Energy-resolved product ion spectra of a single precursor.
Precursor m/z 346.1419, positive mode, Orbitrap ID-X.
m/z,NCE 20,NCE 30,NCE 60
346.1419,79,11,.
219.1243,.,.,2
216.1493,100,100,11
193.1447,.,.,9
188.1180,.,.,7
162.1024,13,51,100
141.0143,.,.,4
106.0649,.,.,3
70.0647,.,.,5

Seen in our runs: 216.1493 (C13H18N3+) tops the low-energy scan, 162.1024 (C9H12N3+) tops the high-energy scan.
Adduct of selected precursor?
[M+H]+
Note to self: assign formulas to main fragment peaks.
216.1493 C13H18N3+, 162.1024 C9H12N3+
Elemental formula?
C17H20ClN5O
Compound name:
4-{4-[(5-chloropyrimidin-2-yl)oxy]piperidin-1-yl}-5,6,7,8-tetrahydroquinazoline
Elucidated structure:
Clc1cnc(OC2CCN(c3ncnc4c3CCCC4)CC2)nc1
